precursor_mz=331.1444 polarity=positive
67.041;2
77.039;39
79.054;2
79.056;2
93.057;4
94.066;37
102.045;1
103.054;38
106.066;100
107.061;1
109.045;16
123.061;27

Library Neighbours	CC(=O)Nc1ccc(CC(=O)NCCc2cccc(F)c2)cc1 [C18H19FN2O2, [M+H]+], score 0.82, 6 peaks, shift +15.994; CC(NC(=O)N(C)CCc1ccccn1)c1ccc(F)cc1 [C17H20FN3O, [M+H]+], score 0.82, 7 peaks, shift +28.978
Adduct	[M+H]+
Formula	C18H19FN2O3
Fragments	106.066 C7H8N+, 103.054 C8H7+, 77.039 C6H5+
Smiles	COC(=O)NCc1ccc(NC(=O)CCc2cccc(F)c2)cc1
Instrument	Bruker timsTOF Pro 2
Collision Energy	60 eV
Ccs	182.0
